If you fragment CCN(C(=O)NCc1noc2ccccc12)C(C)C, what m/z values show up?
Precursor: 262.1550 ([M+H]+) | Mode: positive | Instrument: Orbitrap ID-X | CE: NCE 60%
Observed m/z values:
mz | Relative
150.0550 | 0.12
104.0493 | 0.05
95.0489 | 0.06
72.0441 | 0.68
46.0650 | 0.04
44.0130 | 1.00
43.0541 | 0.51
41.0385 | 0.42
